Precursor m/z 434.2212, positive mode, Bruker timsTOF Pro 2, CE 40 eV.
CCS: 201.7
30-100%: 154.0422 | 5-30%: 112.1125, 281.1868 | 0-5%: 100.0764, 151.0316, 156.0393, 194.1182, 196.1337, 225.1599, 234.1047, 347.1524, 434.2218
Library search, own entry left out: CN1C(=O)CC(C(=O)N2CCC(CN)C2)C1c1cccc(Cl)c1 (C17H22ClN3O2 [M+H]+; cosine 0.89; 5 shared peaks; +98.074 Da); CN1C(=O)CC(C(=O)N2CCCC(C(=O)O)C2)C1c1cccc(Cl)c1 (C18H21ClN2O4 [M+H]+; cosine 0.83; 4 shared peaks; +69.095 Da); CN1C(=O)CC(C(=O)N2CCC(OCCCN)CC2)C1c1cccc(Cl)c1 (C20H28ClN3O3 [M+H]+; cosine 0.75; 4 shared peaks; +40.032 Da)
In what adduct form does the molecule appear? [M+H]+
Molecule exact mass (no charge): 433.2132
Formula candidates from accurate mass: C23H32ClN3O3 (+1.6 ppm), C19H25F2N9O (-2.5 ppm), C15H33F2N5O5S (-7.2 ppm), C19H28FN9S (-7.7 ppm); 115 CHNOPSFCl formulas within 10 ppm
Suggest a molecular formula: C23H32ClN3O3
Inferred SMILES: CN1C(=O)CC(C(=O)N2CCC(C)(CN3CCOCC3)CC2)C1c1cccc(Cl)c1
Putative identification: 5-(3-chlorophenyl)-1-methyl-4-{4-methyl-4-[(morpholin-4-yl)methyl]piperidine-1-carbonyl}pyrrolidin-2-one
